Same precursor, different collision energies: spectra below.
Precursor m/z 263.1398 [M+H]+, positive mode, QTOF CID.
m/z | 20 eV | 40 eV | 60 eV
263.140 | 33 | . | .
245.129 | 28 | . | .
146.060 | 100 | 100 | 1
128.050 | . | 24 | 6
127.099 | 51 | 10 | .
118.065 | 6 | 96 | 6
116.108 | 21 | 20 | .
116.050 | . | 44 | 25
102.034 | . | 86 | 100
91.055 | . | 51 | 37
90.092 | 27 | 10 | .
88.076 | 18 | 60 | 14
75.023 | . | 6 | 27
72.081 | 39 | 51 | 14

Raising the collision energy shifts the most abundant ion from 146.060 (C9H8NO+) to 102.034 (C7H4N+).
Fragment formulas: 245.129 C14H17N2O2+, 146.060 C9H8NO+, 128.050 C9H6N+, 127.099 C7H13NO+, 118.065 C8H8N+, 116.108 C6H14NO+, 116.050 C8H6N+, 102.034 C7H4N+. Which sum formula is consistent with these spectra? C14H18N2O3. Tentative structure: CC(Oc1cccc(C#N)c1)C(=O)N(C)C(C)CO. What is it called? 2-(3-cyanophenoxy)-N-[(2S)-1-hydroxypropan-2-yl]-N-methylpropanamide.
